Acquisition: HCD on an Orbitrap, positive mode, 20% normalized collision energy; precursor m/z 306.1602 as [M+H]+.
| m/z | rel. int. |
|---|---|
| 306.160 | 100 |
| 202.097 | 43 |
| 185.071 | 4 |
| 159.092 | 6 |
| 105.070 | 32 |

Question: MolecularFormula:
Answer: C19H19N3O
Question: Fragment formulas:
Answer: 202.097 C11H12N3O+; 185.071 C11H9N2O+; 159.092 C10H11N2+; 105.070 C8H9+
Question: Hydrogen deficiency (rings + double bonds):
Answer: 12
Question: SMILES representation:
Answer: Cc1cc(C(=O)NC(C)c2ccccc2)n(-c2ccccc2)n1
